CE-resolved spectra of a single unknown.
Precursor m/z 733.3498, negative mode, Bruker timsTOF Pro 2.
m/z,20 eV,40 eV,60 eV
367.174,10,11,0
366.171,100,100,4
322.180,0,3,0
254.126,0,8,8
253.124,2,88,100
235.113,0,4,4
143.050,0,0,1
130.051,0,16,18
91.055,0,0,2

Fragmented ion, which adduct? [2M-H]-
Major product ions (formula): 366.171 C22H24NO4-, 130.051 C5H8NO3-
What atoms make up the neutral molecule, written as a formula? C22H25NO4
Translate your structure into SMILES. O=C(O)C1COCCN1C(=O)CC(Cc1ccccc1)Cc1ccccc1
